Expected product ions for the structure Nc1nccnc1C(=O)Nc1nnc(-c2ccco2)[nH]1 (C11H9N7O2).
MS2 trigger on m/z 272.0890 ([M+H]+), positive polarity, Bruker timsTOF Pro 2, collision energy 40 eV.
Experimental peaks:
- 67.0291 ... 14
- 94.0400 ... 100 = C4H4N3+
- 122.0352 ... 5 = C5H4N3O+
- 123.0671 ... 6 = C5H7N4+
- 151.0619 ... 20 = C6H7N4O+
CCS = 157.7
